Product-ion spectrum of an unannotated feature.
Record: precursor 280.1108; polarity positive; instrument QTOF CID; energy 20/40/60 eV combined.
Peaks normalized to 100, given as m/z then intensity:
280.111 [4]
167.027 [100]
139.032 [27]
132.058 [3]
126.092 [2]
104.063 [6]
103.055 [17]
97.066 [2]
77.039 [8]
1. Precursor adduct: [M+H]+
2. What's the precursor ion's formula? C15H19ClNO2+
3. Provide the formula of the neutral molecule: C15H18ClNO2
4. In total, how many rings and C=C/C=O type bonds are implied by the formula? 7
5. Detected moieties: amide, benzene ring, aryl chloride
6. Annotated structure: O=C(CC1CCC1)NCc1cc(Cl)cc2c1OCC2
